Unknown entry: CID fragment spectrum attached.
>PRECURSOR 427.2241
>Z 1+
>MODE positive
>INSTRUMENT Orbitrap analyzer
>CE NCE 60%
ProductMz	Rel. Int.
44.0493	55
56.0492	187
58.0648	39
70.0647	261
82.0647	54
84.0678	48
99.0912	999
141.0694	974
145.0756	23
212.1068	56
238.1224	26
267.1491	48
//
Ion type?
[M+H]+
Which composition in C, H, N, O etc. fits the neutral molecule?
C25H26N6O
Substructures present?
amide, tertiary amine, benzene ring, piperazine
Output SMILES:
Cc1ccc(-n2nnnc2CN2CCN(C(=O)Cc3cccc4ccccc34)CC2)cc1
